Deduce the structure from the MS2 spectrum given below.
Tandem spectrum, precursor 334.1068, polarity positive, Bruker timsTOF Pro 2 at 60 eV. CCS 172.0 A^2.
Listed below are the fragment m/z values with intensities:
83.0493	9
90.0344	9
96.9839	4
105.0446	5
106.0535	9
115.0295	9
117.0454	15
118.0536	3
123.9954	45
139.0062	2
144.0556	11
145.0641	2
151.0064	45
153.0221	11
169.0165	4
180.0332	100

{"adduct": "[M+H]+", "formula": "C15H16ClN5O2", "smiles": "Cc1noc(C2OCCC2CNc2nc(C)c(C#N)cc2Cl)n1"}
